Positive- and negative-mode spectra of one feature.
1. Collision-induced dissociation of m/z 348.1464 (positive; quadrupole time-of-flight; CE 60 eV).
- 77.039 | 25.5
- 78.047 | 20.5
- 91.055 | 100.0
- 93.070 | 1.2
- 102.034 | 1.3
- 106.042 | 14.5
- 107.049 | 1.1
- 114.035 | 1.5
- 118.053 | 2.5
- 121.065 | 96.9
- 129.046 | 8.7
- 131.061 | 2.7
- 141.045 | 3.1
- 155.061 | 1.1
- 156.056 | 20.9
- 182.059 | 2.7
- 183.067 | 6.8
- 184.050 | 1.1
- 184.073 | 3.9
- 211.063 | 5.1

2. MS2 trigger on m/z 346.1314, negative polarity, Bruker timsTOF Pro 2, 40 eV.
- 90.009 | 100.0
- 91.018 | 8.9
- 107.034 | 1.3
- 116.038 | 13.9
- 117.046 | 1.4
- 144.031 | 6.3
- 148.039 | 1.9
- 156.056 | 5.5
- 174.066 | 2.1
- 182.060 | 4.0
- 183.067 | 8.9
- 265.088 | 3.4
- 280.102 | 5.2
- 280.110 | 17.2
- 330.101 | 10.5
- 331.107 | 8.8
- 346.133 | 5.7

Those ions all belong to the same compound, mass 347.1391 from 348.1464 as [M+H]+, 347.1387 from 346.1314 as [M-H]-.
formula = C19H17N5O2
fragments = from the [M+H]+ precursor, 156.056 C9H6N3+; 121.065 C8H9O+; 91.055 C7H7+; 78.047 C6H6+; 77.039 C6H5+
smiles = COc1cccc(CNC(=O)c2ccc(-n3ncc(C#N)c3N)cc2)c1
name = 4-(5-amino-4-cyano-1H-pyrazol-1-yl)-N-[(3-methoxyphenyl)methyl]benzamide
